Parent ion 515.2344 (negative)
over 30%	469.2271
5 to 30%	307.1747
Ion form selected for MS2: [M+HCOO]-
Neutral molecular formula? C20H38O12
Neutral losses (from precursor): CH2O2 (formic acid from the adduct) to 469.2271
In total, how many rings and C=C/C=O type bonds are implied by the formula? 2
In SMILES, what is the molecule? CC(C)CCC(O)CCOC1OC(CO)C(O)C(O)C1OC1OC(CO)C(O)C(O)C1O
Instrument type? Orbitrap ID-X
Collision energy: NCE 15%
